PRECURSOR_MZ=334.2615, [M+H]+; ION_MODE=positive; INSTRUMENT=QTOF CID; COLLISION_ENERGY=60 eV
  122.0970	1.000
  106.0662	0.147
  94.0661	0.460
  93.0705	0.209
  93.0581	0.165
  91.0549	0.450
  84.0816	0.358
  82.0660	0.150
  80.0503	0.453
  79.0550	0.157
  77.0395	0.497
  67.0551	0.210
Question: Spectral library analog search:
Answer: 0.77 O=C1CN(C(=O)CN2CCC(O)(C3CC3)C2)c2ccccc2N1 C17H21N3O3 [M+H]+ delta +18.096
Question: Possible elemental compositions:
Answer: C15H32FN5O2 (+0.7 ppm), C17H36ClN3O (-1.4 ppm), C18H31N5O (+4.1 ppm); 7 CHNOPSFCl formulas within 10 ppm
Question: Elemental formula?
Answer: C18H31N5O
Question: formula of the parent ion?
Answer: C18H32N5O+
Question: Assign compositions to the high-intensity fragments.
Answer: 122.0970 C8H12N+; 94.0661 C6H8N+; 77.0395 C6H5+
Question: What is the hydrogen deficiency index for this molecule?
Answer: 6
Question: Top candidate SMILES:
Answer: c1c(CN2CCC(NC3CCOCC3)CC2)nnn1C1CCCC1
